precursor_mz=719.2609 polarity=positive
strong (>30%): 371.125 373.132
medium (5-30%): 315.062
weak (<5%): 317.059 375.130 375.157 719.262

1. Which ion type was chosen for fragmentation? [2M+Na]+
2. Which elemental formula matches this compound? C17H21ClN4O2
3. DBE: 9
4. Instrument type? Bruker timsTOF Pro 2
5. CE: 20/40/60 eV combined
6. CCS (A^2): 279.6
